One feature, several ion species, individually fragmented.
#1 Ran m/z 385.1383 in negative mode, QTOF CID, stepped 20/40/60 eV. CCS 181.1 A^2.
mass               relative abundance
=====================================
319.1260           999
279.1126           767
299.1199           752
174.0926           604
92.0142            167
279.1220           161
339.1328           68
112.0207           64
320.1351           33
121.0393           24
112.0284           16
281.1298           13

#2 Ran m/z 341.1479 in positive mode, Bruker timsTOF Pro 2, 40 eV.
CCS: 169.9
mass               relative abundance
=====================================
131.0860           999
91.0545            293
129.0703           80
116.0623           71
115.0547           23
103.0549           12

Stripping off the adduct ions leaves 340.1401 from 385.1383 as [M+HCOO]-, 340.1406 from 341.1479 as [M+H]+.
What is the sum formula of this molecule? C17H19F3N2O2
For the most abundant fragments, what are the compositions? from the [M+HCOO]- precursor, 319.1260 C17H17F2N2O2-; 299.1199 C17H16FN2O2-; 279.1126 C15H14F3N2-; 174.0926 C11H12NO-; 92.0142 C5H2NO-
Title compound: (3S,4S)-1-[1-(2-methylphenyl)cyclopropanecarbonyl]-4-(trifluoromethyl)pyrrolidine-3-carboxamide
Candidate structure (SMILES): Cc1ccccc1C1(C(=O)N2CC(C(N)=O)C(C(F)(F)F)C2)CC1
